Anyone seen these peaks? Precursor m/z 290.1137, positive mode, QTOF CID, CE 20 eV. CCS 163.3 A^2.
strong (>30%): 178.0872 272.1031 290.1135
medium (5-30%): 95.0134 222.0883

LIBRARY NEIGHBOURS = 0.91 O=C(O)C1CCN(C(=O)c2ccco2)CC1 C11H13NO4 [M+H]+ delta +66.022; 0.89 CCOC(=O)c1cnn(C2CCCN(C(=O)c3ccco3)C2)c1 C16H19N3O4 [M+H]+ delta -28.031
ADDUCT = [M+H]+
CANDIDATE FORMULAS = C14H15N3O4 (+0.6 ppm), C11H19ClF3NO2 (+2.7 ppm), C9H16ClN7O2 (+3.5 ppm), C12H20NO5P (-5.1 ppm), C13H20ClNO4 (-5.7 ppm); 32 CHNOPSFCl formulas within 10 ppm
FORMULA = C14H15N3O4
SMILES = O=C(O)c1cnn(C2CCCN(C(=O)c3ccco3)C2)c1
